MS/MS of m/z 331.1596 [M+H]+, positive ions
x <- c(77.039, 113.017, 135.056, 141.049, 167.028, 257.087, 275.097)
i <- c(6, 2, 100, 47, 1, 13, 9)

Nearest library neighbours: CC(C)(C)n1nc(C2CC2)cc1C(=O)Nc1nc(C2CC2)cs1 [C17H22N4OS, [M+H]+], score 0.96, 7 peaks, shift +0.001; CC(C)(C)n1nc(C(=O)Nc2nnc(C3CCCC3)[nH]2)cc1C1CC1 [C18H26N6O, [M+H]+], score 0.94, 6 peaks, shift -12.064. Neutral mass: 330.1514. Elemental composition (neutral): C17H22N4OS. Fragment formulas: 257.087 C13H13N4S+, 141.049 C6H9N2S+, 135.056 C7H7N2O+. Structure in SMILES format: C(=O)(Nc1nc(C2CC2)cs1)c1cc(C2CC2)n(C(C)(C)C)n1. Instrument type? Bruker timsTOF Pro 2. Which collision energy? 40 eV. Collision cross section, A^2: 184.8.
